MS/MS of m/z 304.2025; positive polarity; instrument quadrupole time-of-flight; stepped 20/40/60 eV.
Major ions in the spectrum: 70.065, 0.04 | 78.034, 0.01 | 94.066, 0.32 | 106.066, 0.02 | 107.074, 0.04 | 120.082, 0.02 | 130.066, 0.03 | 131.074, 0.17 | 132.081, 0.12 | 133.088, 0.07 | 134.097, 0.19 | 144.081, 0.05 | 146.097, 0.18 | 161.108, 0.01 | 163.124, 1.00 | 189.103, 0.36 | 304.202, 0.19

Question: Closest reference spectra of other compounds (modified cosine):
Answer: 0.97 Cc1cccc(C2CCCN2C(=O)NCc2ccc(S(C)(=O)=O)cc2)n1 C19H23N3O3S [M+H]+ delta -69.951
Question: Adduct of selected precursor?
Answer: [M+H]+
Question: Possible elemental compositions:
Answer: C17H25N3O2 (+1.8 ppm), C16H30ClNO2 (-4.2 ppm), C12H25F4N3O (+6.1 ppm); 10 CHNOPSFCl formulas within 10 ppm
Question: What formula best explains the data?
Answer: C17H25N3O2
Question: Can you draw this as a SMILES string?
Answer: Cc1cccc(C2CCCN2C(=O)NCC2CCCOC2)n1
